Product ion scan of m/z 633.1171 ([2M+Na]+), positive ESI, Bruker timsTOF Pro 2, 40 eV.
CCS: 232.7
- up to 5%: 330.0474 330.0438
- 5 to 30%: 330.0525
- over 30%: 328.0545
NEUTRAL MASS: 305.0657
FORMULA: C14H15N3OS2
